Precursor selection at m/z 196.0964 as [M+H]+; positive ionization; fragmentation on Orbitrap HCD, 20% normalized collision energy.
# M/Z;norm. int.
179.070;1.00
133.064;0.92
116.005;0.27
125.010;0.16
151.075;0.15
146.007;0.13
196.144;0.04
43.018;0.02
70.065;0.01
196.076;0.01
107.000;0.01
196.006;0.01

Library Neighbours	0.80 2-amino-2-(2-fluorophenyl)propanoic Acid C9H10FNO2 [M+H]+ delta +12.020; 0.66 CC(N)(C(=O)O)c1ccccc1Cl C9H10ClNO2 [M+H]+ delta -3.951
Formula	C10H13NO3
Smiles	COc1ccc(C(C)(N)C(=O)O)cc1
Name	2-amino-2-(4-methoxyphenyl)propanoic acid
